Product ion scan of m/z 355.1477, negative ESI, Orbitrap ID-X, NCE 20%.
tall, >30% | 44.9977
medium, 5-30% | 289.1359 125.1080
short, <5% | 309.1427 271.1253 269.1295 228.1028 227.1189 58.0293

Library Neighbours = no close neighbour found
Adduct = [M+HCOO]-
Formula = C16H20F2N2O2
Name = N-cyclopentyl-3-(2,6-difluorophenyl)-3-acetamidopropanamide
Smiles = CC(=O)NC(CC(=O)NC1CCCC1)c1c(F)cccc1F
